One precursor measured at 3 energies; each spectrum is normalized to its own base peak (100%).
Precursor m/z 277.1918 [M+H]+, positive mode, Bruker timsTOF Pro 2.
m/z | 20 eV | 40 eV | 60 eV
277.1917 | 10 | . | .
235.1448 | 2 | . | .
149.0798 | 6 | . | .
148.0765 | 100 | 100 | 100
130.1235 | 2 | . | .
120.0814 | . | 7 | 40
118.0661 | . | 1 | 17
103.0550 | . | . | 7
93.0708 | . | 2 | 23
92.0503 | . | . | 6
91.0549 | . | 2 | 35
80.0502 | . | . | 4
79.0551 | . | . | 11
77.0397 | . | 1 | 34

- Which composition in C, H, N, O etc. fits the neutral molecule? C16H24N2O2
- Predicted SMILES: CC(C)OC1CC(NC(=O)c2cc3c([nH]2)CCCC3)C1
